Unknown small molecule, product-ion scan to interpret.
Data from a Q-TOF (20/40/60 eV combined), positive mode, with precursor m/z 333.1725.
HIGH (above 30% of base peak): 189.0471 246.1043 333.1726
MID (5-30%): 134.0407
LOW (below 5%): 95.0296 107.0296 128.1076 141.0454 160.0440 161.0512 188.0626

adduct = [M+H]+
neutral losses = C4H9NO (morpholine) to 246.1043
formula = C17H21FN4O2
groups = amide, tertiary amine, benzene ring, morpholine, pyrazole, aryl fluoride
smiles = CC(CNC(=O)c1ccn(-c2ccc(F)cc2)n1)N1CCOCC1
